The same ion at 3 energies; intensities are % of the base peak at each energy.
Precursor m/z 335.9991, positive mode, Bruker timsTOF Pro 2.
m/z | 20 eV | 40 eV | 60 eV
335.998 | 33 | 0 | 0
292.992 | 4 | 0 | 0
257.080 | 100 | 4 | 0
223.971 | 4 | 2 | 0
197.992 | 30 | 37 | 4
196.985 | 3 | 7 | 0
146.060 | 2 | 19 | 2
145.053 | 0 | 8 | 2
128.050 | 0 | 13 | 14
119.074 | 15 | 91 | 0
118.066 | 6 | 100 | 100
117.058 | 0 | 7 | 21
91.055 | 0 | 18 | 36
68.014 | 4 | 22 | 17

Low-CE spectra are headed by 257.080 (C13H11N3O3+); high-CE spectra are headed by 118.066 (C8H8N+).
1. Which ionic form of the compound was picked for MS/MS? [M+H]+
2. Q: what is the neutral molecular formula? C13H10BrN3O3
3. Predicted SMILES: NC(=O)c1cc(C(=O)N2CCc3cccc(Br)c32)on1
4. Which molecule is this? 5-(7-bromo-2,3-dihydro-1H-indole-1-carbonyl)-1,2-oxazole-3-carboxamide
